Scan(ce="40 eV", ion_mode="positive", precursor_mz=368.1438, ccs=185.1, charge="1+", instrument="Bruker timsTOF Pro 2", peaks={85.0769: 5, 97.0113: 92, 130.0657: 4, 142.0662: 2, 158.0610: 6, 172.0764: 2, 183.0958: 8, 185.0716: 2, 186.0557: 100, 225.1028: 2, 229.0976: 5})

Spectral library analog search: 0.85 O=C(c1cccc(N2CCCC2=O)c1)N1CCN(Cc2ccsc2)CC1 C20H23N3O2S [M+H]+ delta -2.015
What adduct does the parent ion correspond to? [M+H]+
Which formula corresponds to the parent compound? C20H21N3O2S
SMILES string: Cc1cccc2c(O)c(C(=O)N3CCN(Cc4cccs4)CC3)cnc12
